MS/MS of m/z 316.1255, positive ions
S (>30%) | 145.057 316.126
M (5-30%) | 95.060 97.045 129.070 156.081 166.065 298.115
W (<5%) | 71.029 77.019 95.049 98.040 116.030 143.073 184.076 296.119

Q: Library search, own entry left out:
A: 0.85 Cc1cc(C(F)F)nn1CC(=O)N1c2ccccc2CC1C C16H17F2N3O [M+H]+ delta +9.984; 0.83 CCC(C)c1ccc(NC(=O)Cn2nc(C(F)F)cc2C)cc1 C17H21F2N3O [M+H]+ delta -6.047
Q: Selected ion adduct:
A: [M+H]+
Q: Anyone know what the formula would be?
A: C17H15F2N3O
Q: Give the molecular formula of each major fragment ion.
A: 298.115 C17H14F2N3+; 296.119 C17H15FN3O+; 166.065 C12H8N+; 156.081 C11H10N+; 145.057 C6H7F2N2+; 129.070 C10H9+; 98.040 C5H5FN+; 95.060 C5H7N2+
Q: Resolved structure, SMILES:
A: Cc1cc(C(F)F)nn1CC(=O)Nc1cccc2ccccc12
Q: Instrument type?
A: Orbitrap ID-X
Q: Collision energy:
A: merged NCE 20/30/60
